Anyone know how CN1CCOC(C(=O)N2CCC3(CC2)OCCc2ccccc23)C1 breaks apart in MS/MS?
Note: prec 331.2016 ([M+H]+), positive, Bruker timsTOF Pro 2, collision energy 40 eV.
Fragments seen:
70.066 91
72.082 48
100.076 999
141.071 105
145.098 35
154.078 51
157.100 37
169.102 120
204.139 91
331.202 179
Collision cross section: 183.7
